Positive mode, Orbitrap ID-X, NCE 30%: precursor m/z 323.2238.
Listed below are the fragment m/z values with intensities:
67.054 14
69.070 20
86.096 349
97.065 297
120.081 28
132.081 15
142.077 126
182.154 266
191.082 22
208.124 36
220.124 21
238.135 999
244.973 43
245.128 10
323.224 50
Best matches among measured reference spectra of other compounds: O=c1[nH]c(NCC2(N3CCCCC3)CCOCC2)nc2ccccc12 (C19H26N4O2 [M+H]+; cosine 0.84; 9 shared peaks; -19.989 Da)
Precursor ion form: [M+H]+
Determine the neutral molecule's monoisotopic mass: 322.2169
Provide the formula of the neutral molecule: C17H27FN4O
Give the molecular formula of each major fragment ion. 238.135 C12H17FN3O+; 208.124 C11H15FN3+; 182.154 C11H20NO+; 142.077 C6H9FN3+; 97.065 C6H9O+; 86.096 C5H12N+
Parent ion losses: C5H11N (piperidine) to 238.135
Deduced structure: Cc1nc(C)c(F)c(NCC2(N3CCCCC3)CCOCC2)n1
